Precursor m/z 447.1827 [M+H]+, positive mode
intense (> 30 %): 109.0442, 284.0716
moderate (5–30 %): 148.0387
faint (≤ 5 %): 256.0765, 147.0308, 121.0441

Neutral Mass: 446.1754
Candidate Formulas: C25H23FN4O3 (0.0 ppm), C24H31Cl2F3 (-0.2 ppm), C19H28ClF5N2O2 (-1.2 ppm), C18H23FN10OS (-1.5 ppm), C15H32FN4O6PS (-2.2 ppm); 104 CHNOPSFCl formulas within 5 ppm
Formula: C25H23FN4O3
Fragments: 284.0716 C16H11FNO3+, 256.0765 C15H11FNO2+, 148.0387 C8H6NO2+, 109.0442 C7H6F+
Smiles: O=C(c1ccc2c(c1)N(Cc1ccc(F)cc1)C(=O)CO2)N1CCN(c2ccccn2)CC1
Name: 4-[(4-FLUOROPHENYL)METHYL]-6-[4-(PYRIDIN-2-YL)PIPERAZINE-1-CARBONYL]-3,4-DIHYDRO-2H-1,4-BENZOXAZIN-3-ONE
Instrument: Orbitrap ID-X
Collision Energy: NCE 60%
